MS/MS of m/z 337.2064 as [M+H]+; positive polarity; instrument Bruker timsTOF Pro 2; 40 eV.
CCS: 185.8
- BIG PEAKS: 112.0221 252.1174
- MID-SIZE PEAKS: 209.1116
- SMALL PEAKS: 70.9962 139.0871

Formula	C17H28N4OS
Precursor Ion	C17H29N4OS+
Rdbe	6
Groups	tertiary amine; urea; piperidine; thiazole; prenyl
Name	1-({1-[(2-methyl-1,3-thiazol-4-yl)methyl]piperidin-4-yl}methyl)-3-(3-methylbut-2-en-1-yl)urea
Smiles	CC(C)=CCNC(=O)NCC1CCN(Cc2csc(C)n2)CC1
